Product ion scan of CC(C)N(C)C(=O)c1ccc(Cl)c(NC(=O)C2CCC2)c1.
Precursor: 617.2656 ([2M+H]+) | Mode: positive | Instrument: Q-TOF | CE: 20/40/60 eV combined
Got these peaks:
231.113:3[C13H15N2O2+] 236.048:31[C12H11ClNO2+] 267.090:12[C13H16ClN2O2+] 309.137:100[C16H22ClN2O2+]
CCS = 241.1
